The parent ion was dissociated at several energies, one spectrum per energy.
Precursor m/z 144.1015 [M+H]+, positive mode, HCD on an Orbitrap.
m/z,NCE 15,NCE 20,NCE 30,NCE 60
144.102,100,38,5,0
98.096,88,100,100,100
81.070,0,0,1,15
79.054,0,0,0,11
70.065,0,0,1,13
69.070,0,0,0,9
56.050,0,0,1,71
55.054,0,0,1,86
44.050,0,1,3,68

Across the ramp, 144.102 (C7H14NO2+) is the base peak at the low end and 98.096 (C6H12N+) at the high end.
What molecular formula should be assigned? C7H13NO2
Class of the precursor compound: Carboxylic acids and derivatives
Suggested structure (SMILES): O=C(O)C1CCCCCN1
Record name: azepane-2-carboxylic acid
